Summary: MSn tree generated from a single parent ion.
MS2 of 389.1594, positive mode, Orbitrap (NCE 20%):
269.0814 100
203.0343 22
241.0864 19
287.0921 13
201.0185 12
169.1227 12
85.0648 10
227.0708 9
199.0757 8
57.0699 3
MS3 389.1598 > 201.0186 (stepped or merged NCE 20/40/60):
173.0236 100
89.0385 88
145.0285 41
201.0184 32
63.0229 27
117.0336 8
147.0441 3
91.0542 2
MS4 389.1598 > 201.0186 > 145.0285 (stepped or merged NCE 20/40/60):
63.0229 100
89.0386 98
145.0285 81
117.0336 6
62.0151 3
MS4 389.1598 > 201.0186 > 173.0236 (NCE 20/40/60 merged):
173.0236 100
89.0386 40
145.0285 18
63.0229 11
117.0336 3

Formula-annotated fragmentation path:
C21H25O7+ -(C10H20O3)-> C11H5O4+ -(C2O2)-> C9H5O2+
C21H25O7+ -(C10H20O3)-> C11H5O4+ -(CO)-> C10H5O3+
1. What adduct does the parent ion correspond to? [M+H]+
2. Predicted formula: C21H24O7
3. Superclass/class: Coumarins and derivatives / Furanocoumarins
4. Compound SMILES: CC(C)CC(=O)OC(COc1c2occc2cc2ccc(=O)oc12)C(C)(C)O
5. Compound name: Heraclenol 2'-O-isovalerate
